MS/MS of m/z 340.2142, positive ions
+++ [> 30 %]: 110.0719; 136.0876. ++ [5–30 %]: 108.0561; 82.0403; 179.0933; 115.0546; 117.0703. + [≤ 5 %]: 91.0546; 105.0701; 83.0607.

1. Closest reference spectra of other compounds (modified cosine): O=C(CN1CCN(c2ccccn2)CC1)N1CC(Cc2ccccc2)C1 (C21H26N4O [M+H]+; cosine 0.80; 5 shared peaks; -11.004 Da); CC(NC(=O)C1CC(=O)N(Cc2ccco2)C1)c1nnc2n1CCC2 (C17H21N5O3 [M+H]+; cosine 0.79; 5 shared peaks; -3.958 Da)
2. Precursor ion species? [M+H]+
3. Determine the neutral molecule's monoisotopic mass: 339.2059
4. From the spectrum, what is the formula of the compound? C19H25N5O
5. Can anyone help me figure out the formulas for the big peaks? 179.0933 C8H11N4O+; 136.0876 C7H10N3+; 110.0719 C5H8N3+; 108.0561 C5H6N3+; 82.0403 C3H4N3+
6. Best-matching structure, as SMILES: Cc1ccccc1C1(CNC(=O)NC(C)c2nnc3n2CCC3)CC1
7. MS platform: Bruker timsTOF Pro 2
8. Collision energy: 60 eV
9. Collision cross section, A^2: 178.0
